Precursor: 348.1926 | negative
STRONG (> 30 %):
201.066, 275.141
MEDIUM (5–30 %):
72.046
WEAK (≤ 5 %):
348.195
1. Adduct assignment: [M-H]-
2. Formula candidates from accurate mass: C18H27N3O4 (-0.8 ppm), C11H24F5N7 (-4.2 ppm), C16H32NO5P (-5.5 ppm), C17H32ClNO4 (-6.0 ppm), C21H29ClFN (+7.5 ppm); 28 CHNOPSFCl formulas within 10 ppm
3. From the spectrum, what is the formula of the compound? C18H27N3O4
4. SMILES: CNC(=O)CC1(O)CCCN(C(=O)c2cccnc2OCC(C)C)C1
5. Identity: 2-{3-hydroxy-1-[2-(2-methylpropoxy)pyridine-3-carbonyl]piperidin-3-yl}-N-methylacetamide
6. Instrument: Bruker timsTOF Pro 2
7. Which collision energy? 20 eV
8. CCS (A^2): 185.2
